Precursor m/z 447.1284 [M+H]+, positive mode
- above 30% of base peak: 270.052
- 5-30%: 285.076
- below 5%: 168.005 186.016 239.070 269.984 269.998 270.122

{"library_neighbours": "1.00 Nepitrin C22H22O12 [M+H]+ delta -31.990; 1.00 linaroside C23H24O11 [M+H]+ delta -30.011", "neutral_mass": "446.1213", "formula": "C22H22O10", "neutral_losses": "C6H10O5 (an anhydrohexose) to 285.076", "smiles": "COc1c(OC2OC(CO)C(O)C(O)C2O)cc2oc(-c3ccccc3)cc(=O)c2c1O", "name": "Oroxylin 7-O-glucoside", "instrument": "Orbitrap ID-X", "collision_energy": "NCE 60%"}
